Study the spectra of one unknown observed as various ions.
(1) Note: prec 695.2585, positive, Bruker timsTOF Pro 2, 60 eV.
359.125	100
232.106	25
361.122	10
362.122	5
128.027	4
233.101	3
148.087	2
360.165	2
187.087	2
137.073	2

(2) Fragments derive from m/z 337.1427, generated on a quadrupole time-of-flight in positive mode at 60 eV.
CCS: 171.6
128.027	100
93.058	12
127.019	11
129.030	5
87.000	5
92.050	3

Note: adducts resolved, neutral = 336.1346 from 695.2585 as [2M+Na]+, 336.1354 from 337.1427 as [M+H]+.
FORMULA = C16H21ClN4O2
FRAGMENTS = from the [M+H]+ precursor, 128.027 C6H7ClN+; 93.058 C6H7N+; 92.050 C6H6N+
SMILES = c1c(Cl)cc(CN(C)C(=O)C2CCCOC2c2ncc[nH]2)n1C
